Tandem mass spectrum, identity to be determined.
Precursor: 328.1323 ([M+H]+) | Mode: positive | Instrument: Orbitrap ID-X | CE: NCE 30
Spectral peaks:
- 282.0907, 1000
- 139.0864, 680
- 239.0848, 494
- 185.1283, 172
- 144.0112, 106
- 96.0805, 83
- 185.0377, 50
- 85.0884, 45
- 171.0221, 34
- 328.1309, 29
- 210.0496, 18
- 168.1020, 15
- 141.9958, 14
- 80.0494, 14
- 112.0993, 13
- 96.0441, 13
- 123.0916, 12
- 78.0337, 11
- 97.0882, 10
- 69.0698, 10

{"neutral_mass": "327.1253", "precursor_ion": "C14H22N3O4S+", "fragments": "282.0907 C12H16N3O3S+, 239.0848 C11H15N2O2S+, 185.1283 C9H17N2O2+, 185.0377 C7H9N2O2S+, 144.0112 C5H6NO2S+, 139.0864 C7H11N2O+, 96.0805 C6H10N+, 85.0884 C5H11N+", "neutral_losses": "C2H6O (ethanol) to 282.0907", "formula": "C14H21N3O4S", "rdbe": "6", "smiles": "CCOC(=O)NCC1CCN(S(=O)(=O)c2cccnc2)CC1"}
